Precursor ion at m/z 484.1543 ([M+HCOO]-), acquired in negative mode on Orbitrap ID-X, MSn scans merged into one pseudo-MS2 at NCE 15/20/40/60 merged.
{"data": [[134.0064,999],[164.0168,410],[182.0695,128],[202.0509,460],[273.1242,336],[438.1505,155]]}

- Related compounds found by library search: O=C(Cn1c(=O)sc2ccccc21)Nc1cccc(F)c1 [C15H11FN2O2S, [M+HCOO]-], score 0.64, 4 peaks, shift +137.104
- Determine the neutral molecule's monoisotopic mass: 439.1566
- Candidate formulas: C23H25N3O4S (-1.1 ppm), C15H27ClFN7O3S (-1.7 ppm), C16H27F5NO5P (+3.2 ppm); 103 CHNOPSFCl formulas within 5 ppm
- Deduce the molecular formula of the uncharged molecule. C23H25N3O4S
- Major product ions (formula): 202.0509 C11H8NO3-; 164.0168 C8H6NOS-; 134.0064 C7H4NS-
- Which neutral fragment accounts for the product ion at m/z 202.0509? C13H18N2O3S
- Sum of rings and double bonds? 13
- Canonical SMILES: O=C(NC(Cc1ccccc1)C(=O)N1CCCC1)C(O)C(O)c1nc2ccccc2s1
